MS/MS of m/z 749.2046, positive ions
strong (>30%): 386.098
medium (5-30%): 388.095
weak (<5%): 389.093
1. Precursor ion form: [2M+Na]+
2. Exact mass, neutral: 363.1075
3. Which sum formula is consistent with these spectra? C17H21N3O2S2
4. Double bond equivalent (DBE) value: 9
5. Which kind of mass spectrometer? Bruker timsTOF Pro 2
6. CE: 40 eV
7. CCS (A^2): 260.6
